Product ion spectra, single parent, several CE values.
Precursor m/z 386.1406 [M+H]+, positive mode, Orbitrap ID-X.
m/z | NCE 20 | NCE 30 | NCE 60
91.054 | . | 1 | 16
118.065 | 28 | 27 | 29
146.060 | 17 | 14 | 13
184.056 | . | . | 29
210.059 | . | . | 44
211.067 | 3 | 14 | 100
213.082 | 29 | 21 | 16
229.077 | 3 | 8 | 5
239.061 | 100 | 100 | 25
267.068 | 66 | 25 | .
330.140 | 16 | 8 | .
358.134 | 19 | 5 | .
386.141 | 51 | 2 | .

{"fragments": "267.068 C14H8FN4O+; 146.060 C9H8NO+; 118.065 C8H8N+; 91.054 C7H7+", "formula": "C22H16FN5O", "smiles": "O=C(c1nnn(-c2ccccc2F)c1-c1ccccn1)N1CCc2ccccc21"}
